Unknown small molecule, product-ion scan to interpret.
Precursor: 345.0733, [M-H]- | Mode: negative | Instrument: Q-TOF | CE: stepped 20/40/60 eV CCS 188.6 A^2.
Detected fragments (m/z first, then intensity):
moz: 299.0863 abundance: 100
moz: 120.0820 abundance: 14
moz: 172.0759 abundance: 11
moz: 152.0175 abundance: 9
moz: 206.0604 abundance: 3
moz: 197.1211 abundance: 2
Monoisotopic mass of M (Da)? 346.0810
Formula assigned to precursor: C17H17N2O2S2-
Determine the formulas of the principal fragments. 299.0863 C16H15N2O2S-, 172.0759 C11H10NO-, 152.0175 C7H6NOS-, 120.0820 C8H10N-
The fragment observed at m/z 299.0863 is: C16H15N2O2S-
Q: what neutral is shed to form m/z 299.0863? CH2S
Anyone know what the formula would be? C17H18N2O2S2
What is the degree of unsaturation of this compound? 10
Key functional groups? amide; thioether; benzene ring; thiophene
Write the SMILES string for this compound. Cc1cccc(NC(=O)C2CSCN2C(=O)c2ccsc2)c1C
